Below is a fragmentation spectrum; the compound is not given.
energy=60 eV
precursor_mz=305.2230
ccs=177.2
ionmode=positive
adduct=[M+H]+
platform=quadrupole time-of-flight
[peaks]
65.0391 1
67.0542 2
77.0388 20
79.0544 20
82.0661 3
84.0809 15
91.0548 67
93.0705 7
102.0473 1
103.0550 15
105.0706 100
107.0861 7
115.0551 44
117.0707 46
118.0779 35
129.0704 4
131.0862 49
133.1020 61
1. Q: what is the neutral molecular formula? C18H28N2O2
2. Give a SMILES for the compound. CCOCC1CCN(C(=O)NC(C)c2cc(C)ccc2C)C1
